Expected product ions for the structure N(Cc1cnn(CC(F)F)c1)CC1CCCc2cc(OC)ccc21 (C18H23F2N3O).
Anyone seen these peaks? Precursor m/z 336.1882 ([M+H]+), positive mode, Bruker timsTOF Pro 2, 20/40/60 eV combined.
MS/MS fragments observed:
#m/e,rel_int,assignment
93.0450,3,C5H5N2+
94.0528,5,C5H6N2+
105.0449,2,C6H5N2+
121.0650,2,C8H9O+
145.0576,100,C6H7F2N2+
147.0778,3,
160.0885,4,
175.1122,36,C12H15O+
319.1622,3,C18H21F2N2O+
336.1887,5,C18H24F2N3O+
